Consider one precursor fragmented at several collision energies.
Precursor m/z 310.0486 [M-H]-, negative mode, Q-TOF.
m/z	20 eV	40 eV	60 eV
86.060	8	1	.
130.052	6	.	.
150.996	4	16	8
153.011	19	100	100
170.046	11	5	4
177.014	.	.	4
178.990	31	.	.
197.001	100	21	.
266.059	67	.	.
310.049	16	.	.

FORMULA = C14H14ClNO5
SMILES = O=C(O)C1COCCN1C(=O)C1Cc2cc(Cl)ccc2O1
